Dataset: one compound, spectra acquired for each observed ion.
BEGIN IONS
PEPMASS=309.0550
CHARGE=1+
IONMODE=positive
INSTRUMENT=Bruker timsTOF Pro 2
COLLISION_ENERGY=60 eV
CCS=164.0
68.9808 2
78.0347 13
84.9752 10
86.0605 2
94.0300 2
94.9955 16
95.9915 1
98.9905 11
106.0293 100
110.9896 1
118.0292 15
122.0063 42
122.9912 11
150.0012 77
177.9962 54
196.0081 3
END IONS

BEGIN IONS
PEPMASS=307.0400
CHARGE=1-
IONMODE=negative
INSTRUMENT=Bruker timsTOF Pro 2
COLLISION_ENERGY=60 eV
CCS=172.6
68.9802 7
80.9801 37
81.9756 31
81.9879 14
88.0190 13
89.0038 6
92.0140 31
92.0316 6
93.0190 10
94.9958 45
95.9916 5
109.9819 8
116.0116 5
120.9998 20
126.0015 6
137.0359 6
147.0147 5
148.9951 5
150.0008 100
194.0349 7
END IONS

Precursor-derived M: 308.0477 from 309.0550 as [M+H]+; 308.0473 from 307.0400 as [M-H]-.
formula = C13H12N2O5S
fragments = from the [M+H]+ precursor, 177.9962 C8H4NO2S+; 150.0012 C7H4NOS+; 122.0063 C6H4NS+
smiles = O=C(O)C1CN(C(=O)c2csc(-c3ccoc3)n2)CCO1
